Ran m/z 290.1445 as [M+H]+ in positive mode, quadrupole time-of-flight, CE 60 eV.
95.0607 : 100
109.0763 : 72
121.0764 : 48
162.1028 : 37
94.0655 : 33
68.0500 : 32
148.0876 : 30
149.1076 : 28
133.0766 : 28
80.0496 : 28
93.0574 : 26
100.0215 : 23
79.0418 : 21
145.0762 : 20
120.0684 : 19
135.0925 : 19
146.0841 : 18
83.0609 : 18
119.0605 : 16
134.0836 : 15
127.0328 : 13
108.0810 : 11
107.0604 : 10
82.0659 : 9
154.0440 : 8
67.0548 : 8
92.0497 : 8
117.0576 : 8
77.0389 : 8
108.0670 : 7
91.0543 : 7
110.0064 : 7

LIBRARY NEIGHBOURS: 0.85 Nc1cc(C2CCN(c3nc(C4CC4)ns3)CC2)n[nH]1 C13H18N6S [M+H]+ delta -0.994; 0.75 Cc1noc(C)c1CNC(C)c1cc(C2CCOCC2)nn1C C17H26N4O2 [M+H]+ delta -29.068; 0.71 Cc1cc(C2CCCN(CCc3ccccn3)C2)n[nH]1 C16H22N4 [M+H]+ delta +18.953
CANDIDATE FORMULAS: C14H19N5S (+3.8 ppm), C8H21F2N5O2S (-4.1 ppm), C6H15F4N9 (-4.9 ppm), C16H17F2N3 (-6.3 ppm); 18 CHNOPSFCl formulas within 10 ppm
FORMULA: C14H19N5S
PRECURSOR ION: C14H20N5S+
GROUPS: piperidine, pyrazole
SMILES: Cc1cc(C2CCN(c3nc(C4CC4)ns3)CC2)[nH]n1
NAME: 1-(3-cyclopropyl-1,2,4-thiadiazol-5-yl)-4-(3-methyl-1H-pyrazol-5-yl)piperidine
